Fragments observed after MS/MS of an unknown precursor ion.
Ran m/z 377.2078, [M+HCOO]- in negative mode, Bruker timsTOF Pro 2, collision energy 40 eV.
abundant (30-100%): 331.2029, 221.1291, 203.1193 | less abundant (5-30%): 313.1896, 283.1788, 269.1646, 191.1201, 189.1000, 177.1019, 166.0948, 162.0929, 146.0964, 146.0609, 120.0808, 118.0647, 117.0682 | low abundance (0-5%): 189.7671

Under [M+HCOO]-, neutral M equals 377.2078 - 44.9982 = 332.2096 Da.
Of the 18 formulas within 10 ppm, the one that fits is C19H28N2O3 (-1.2 ppm, RDBE 7).
Top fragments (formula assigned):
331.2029 C19H27N2O3-, loss of formic acid from the adduct (CH2O2)
221.1291 C12H17N2O2-, loss of C8H12O3
203.1193 C12H15N2O-, loss of C8H14O4
177.1019 C10H13N2O-, loss of C10H16O4
162.0929 C10H12NO-, loss of C10H17NO4
146.0964 C10H12N-, loss of C10H17NO5
146.0609 C9H8NO-, loss of C11H21NO4
120.0808 C8H10N-, loss of C12H19NO5
118.0647 C8H8N-, loss of C12H21NO5
Putative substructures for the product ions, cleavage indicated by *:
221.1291 *OCCN(*)CC(=O)NCc1ccccc1C
203.1193 *CCN(*)CC(=O)NCc1ccccc1C
177.1019 *N(*)CC(=O)NCc1ccccc1C
162.0929 *CC(=O)NCc1ccccc1C
Verdict: 2-[3-(2-hydroxycyclopentyl)morpholin-4-yl]-N-[(2-methylphenyl)methyl]acetamide, formula C19H28N2O3, SMILES C1CCC(C2COCCN2CC(=O)NCc2ccccc2C)C1O.
